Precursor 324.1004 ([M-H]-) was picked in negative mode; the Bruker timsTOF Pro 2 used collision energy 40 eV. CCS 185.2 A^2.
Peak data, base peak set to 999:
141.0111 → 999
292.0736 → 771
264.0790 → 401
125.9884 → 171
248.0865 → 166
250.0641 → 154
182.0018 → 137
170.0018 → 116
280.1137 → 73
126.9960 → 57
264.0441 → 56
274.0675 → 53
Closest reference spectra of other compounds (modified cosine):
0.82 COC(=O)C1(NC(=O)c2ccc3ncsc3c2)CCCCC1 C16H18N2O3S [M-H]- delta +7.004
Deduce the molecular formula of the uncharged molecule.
C16H20ClNO4
Annotation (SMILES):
COc1cc(C(=O)N2CCCCC2CCC(=O)O)ccc1Cl
Compound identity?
3-[1-(4-chloro-3-methoxybenzoyl)piperidin-2-yl]propanoic acid
